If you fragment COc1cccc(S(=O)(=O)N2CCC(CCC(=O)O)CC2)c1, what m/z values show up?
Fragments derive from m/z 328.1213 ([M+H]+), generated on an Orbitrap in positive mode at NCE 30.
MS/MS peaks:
82.0648 920; 85.0882 310; 98.0960 378; 107.0489 154; 111.1038 961; 125.0593 1000; 126.0910 131; 136.0755 112
138.0908 199; 139.0987 432; 154.0858 585; 156.1015 222; 171.0108 337; 266.0956 371; 310.1106 495
